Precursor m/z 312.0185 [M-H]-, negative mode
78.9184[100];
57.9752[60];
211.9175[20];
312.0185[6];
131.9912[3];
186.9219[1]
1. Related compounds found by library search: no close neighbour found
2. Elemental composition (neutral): C12H16BrN3S
3. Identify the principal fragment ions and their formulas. 211.9175 C7H3BrNS-; 131.9912 C7H2NS-; 78.9184 Br-; 57.9752 CNS-
4. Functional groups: tertiary amine, aniline nitrogen, benzene ring, piperazine, aryl bromide
5. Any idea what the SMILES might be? c1cc(NC(=S)N2CCN(C)CC2)ccc1Br
6. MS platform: Orbitrap ID-X
7. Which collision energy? NCE 60
